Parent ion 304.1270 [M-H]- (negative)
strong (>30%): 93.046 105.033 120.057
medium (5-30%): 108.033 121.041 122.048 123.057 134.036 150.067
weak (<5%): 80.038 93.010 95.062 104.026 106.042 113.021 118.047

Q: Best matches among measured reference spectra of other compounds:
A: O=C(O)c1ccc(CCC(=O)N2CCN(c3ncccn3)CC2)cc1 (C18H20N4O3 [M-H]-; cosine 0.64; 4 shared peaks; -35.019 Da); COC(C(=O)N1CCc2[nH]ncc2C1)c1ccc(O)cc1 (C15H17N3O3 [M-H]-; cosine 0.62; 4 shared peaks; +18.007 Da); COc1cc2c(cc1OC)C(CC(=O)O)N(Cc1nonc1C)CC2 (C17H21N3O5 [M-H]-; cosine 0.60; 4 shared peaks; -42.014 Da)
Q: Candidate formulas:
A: C16H17F2N3O (+1.0 ppm), C10H19N5O6 (+2.4 ppm), C11H17F6N3 (+5.3 ppm); 25 CHNOPSFCl formulas within 10 ppm
Q: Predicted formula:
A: C16H17F2N3O
Q: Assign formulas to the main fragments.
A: 121.041 C6H5N2O-; 120.057 C6H6N3-; 93.046 C5H5N2-
Q: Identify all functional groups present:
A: amide; benzene ring; pyrazole; aryl fluoride
Q: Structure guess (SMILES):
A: CCc1[nH]ncc1C(=O)N1CC(Cc2ccc(F)c(F)c2)C1
Q: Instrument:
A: Bruker timsTOF Pro 2
Q: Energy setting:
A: 60 eV
Q: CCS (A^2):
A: 178.4
